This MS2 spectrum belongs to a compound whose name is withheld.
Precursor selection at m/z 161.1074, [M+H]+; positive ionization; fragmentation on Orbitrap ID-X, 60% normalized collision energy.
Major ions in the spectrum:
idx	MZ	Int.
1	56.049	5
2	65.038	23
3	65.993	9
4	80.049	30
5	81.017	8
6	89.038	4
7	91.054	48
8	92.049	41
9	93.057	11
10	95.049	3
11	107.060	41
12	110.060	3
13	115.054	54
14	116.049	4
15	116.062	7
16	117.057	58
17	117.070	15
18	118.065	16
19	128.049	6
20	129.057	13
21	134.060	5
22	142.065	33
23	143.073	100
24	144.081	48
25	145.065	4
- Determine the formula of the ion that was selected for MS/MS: C10H13N2+
- Exercise: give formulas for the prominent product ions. 144.081 C10H10N+, 143.073 C10H9N+, 117.057 C8H7N+, 115.054 C9H7+, 91.054 C7H7+
- What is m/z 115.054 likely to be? C9H7+
- Molecular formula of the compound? C10H12N2
- Degree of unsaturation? 6
- Compound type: Organonitrogen compounds / Amines
- Natural-product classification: Alkaloids; Nicotinic acid alkaloids; Pyridine alkaloids
- Substructures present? secondary amine, pyridine
- Can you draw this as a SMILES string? C1=CCC(c2cccnc2)NC1
- Proper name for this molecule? Anatabine
